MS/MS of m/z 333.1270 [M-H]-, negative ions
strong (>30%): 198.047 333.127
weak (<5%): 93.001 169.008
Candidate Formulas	C13H26F3O2PS (-0.1 ppm), C19H23ClO3 (+2.1 ppm), C17H22N2O3S (-2.5 ppm); 63 CHNOPSFCl formulas within 10 ppm
Formula	C17H22N2O3S
Groups	methoxy; aniline nitrogen; sulfonamide; benzene ring
Smiles	COc1cc(CNc2ccc(NS(=O)(=O)CC)cc2)ccc1C
Instrument	Bruker timsTOF Pro 2
Collision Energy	20 eV
Ccs	192.6
